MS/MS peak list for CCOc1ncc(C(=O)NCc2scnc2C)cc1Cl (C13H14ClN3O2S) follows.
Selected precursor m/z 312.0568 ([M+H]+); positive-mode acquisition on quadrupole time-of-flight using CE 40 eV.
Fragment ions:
m/z 95.061 | y 10; m/z 100.022 | y 18; m/z 112.022 | y 52; m/z 127.990 | y 12; m/z 155.985 | y 100; m/z 184.017 | y 17; m/z 284.026 | y 11.
Collision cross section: 180.2
